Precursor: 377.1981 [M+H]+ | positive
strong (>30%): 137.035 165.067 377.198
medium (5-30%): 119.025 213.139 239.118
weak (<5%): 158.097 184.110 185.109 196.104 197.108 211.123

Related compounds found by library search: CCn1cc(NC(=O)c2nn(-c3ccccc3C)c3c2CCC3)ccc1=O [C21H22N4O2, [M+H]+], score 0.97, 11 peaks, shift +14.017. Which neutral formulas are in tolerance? C10H27F2N8O3P (-0.9 ppm), C22H24N4O2 (+2.4 ppm), C14H29ClN8S (-4.3 ppm), C17H30FN2O4P (-5.0 ppm), C15H21FN10O (+6.5 ppm); 69 CHNOPSFCl formulas within 10 ppm. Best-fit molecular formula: C22H24N4O2. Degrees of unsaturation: 13. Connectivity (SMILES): CCn1cc(NC(=O)c2nn(-c3ccc(C)cc3C)c3c2CCC3)ccc1=O. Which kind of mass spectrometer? Bruker timsTOF Pro 2. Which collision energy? 20/40/60 eV combined. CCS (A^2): 206.7.
